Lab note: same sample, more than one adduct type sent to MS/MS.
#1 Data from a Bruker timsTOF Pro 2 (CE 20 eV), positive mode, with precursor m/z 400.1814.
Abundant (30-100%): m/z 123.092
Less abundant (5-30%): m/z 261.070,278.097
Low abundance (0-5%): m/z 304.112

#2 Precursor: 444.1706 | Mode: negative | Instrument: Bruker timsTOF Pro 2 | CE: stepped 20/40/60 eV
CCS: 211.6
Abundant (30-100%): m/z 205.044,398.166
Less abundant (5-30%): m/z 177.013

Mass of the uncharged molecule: 399.1741 from 400.1814 as [M+H]+; 399.1724 from 444.1706 as [M+HCOO]-.
Give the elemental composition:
C20H25N5O2S
Identify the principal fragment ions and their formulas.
from the [M+HCOO]- precursor, 398.166 C20H24N5O2S-, 205.044 C10H9N2OS-, 177.013 C8H5N2OS-
Connectivity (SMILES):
Cc1nn(C)cc1C(C)NC(=O)CCn1cnc2sc3c(c2c1=O)CCCC3
